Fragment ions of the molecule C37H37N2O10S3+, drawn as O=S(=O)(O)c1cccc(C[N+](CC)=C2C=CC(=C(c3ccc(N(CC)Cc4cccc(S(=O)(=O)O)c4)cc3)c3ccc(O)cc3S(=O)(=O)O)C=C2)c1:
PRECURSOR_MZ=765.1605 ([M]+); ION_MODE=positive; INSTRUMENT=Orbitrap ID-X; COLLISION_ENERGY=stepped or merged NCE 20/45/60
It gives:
91.054 7 C7H7+
107.049 8
120.044 30
136.076 15
171.011 100 C7H7O3S+
208.076 10
224.071 15
252.102 14
284.107 9
288.033 63
300.139 31
306.080 42 C15H16NO4S+
311.155 7
327.150 10
328.157 9
343.181 8
